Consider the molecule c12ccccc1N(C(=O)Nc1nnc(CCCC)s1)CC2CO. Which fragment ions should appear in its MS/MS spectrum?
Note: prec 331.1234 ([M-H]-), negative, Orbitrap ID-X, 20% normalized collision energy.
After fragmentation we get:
strong (>30%): 148.0761 331.1224
medium (5-30%): 116.0500 118.0657
weak (<5%): 57.9751 156.0593 182.0384
